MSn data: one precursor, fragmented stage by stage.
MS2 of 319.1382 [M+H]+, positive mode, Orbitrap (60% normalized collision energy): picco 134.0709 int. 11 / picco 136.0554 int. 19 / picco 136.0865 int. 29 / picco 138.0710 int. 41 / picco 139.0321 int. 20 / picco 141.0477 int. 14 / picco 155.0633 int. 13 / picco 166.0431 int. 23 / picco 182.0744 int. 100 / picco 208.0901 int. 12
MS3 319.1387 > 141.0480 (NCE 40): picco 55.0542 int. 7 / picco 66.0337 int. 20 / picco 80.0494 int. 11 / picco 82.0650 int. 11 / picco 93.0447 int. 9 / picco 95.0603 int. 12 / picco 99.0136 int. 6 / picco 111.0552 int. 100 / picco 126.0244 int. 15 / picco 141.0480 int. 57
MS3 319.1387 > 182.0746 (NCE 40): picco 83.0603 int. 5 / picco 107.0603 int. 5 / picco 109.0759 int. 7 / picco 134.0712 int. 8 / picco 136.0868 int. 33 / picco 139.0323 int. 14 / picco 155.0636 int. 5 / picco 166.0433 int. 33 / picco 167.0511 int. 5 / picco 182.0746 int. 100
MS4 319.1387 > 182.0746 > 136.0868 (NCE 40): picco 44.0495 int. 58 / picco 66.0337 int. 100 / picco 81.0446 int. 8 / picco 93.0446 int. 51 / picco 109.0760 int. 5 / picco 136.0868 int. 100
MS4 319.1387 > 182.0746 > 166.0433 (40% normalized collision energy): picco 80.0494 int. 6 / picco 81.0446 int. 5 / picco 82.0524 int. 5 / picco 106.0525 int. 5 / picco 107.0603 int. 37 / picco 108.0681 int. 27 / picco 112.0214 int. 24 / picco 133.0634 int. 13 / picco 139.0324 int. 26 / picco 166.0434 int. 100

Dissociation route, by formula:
C16H20FN4S+ -(C10H11FN2)-> C6H9N2S+
C16H20FN4S+ -(C8H8FN)-> C8H12N3S+ -(CH2S)-> C7H10N3+
C16H20FN4S+ -(C8H8FN)-> C8H12N3S+ -(CH4)-> C7H8N3S+
- Formula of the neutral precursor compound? C16H19FN4S
- Deduced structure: CSc1ncc(C)c(N2CCN(c3ccc(F)cc3)CC2)n1
